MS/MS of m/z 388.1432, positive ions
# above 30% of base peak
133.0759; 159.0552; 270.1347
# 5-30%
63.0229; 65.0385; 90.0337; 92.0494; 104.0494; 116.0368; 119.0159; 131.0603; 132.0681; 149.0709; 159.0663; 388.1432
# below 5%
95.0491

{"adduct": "[M+H]+", "candidate_formulas": "C15H25ClF3N3OS (+0.1 ppm), C21H17F4N3 (+0.2 ppm), C18H21N5O3S (-1.5 ppm), C12H26ClN5O5S (+4.1 ppm); 57 CHNOPSFCl formulas within 5 ppm", "formula": "C18H21N5O3S", "fragments": "270.1347 C14H16N5O+; 159.0552 C9H7N2O+; 133.0759 C8H9N2+", "groups": "amide; sulfone; benzene ring; imidazole; pyrazole", "smiles": "Cc1nn(C2CCS(=O)(=O)C2)c(C)c1NC(=O)c1ccc2c(c1)ncn2C", "instrument": "Orbitrap ID-X, MSn scans merged into one pseudo-MS2", "collision_energy": "stepped or merged NCE 20/40/45/60"}
